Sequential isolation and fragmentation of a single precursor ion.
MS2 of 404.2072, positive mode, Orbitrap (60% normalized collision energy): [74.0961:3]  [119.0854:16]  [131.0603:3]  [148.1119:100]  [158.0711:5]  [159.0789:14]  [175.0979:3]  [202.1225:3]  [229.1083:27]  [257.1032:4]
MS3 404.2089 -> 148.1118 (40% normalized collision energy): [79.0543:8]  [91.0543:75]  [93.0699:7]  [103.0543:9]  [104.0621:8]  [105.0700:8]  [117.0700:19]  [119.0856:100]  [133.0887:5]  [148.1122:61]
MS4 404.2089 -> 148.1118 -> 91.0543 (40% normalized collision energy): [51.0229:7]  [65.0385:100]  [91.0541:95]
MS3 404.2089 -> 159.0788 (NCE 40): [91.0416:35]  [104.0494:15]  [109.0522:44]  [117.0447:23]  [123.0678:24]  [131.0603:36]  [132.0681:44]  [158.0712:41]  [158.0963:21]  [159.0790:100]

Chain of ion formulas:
C23H26N5O2+ -(C13H12N4O2)-> C10H14N+ -(C3H7N)-> C7H7+
C23H26N5O2+ -(C14H17N2O2)-> C9H9N3+
{"adduct": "[M+H]+", "formula": "C23H25N5O2", "smiles": "c1nccn1-c1cc(CNC(=O)C2CC(=O)N(c3c(C)cc(C)cc3C)C2)ccn1"}
